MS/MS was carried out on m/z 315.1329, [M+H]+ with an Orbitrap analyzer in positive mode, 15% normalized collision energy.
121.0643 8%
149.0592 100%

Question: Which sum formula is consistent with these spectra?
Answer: C17H18N2O4
Question: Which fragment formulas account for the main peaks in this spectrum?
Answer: 149.0592 C9H9O2+; 121.0643 C8H9O+
Question: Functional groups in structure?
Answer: amide, imide, benzene ring
Question: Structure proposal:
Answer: CCOc1ccccc1C(=O)NN1C(=O)C2CC=CCC2C1=O
